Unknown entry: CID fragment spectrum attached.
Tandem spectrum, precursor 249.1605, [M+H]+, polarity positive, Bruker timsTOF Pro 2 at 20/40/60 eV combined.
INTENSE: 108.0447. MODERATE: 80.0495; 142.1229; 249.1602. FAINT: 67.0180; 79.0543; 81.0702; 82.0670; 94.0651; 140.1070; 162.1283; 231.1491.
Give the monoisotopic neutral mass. 248.1525. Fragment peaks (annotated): 142.1229 C8H16NO+, 108.0447 C6H6NO+, 94.0651 C6H8N+, 81.0702 C6H9+, 80.0495 C5H6N+, 79.0543 C6H7+. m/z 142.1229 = C8H16NO+. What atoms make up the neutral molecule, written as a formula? C14H20N2O2. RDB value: 6. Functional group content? amide; morpholine. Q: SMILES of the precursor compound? Cc1[nH]ccc1C(=O)N1CCOC2(CCCC2)C1. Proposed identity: 9-(2-methyl-1H-pyrrole-3-carbonyl)-6-oxa-9-azaspiro[4.5]decane.
